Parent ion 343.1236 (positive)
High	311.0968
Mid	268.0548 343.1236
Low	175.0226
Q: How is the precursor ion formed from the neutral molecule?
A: [M+H]+
Q: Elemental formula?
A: C17H18N4O2S
Q: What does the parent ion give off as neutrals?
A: CH4O (methanol) to 311.0968
Q: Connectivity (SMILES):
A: COCc1c(C(=O)N2CCn3c(C)nnc3C2)sc2ccccc12
Q: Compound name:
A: 7-[3-(methoxymethyl)-1-benzothiophene-2-carbonyl]-3-methyl-5H,6H,7H,8H-[1,2,4]triazolo[4,3-a]pyrazine
Q: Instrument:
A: Bruker timsTOF Pro 2
Q: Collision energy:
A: 20 eV
